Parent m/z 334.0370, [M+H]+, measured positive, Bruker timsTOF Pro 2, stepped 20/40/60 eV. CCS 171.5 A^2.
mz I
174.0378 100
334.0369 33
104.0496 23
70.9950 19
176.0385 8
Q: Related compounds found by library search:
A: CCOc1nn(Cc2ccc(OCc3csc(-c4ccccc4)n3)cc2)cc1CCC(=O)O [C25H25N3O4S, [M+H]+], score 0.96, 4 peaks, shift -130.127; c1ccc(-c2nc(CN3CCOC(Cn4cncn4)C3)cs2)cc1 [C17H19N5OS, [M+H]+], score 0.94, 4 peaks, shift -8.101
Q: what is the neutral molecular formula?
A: C16H12FNO2S2
Q: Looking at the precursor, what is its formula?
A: C16H13FNO2S2+
Q: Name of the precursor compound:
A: 4-[(4-fluorobenzenesulfonyl)methyl]-2-phenyl-1,3-thiazole
Q: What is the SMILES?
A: O=S(=O)(Cc1csc(-c2ccccc2)n1)c1ccc(F)cc1
